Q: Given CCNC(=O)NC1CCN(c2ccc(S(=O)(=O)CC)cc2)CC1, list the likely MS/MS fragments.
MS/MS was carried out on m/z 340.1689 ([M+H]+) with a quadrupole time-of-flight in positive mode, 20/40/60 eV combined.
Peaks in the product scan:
152.0171 | 15,
159.1045 | 59,
198.0587 | 29,
224.0743 | 24,
252.1057 | 100,
269.1322 | 22,
295.1113 | 80,
340.1688 | 32
Ion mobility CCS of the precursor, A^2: 188.1
